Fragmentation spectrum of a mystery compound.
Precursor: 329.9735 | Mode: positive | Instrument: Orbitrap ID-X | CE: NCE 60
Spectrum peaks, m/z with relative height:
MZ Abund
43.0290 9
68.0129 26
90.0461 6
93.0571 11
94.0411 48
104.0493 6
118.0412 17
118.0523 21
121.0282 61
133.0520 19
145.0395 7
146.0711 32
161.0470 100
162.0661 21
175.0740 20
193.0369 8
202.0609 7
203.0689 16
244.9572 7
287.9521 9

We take [M+H]+, so the intact neutral weighs 329.9735 - 1.0073 = 328.9662 Da.
Allowing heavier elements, C10H8IN3O2 fits at +0.3 ppm (RDBE 8).
So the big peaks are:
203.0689 C10H9N3O2+, loss of an iodine radical (I)
202.0609 C10H8N3O2+, loss of hydrogen iodide (HI)
175.0740 C9H9N3O+, loss of CIO
Assigned: 2-amino-6-(4-iodophenoxy)-4-pyrimidinol / C10H8IN3O2 / Nc1nc(Oc2ccc(I)cc2)cc(=O)[nH]1
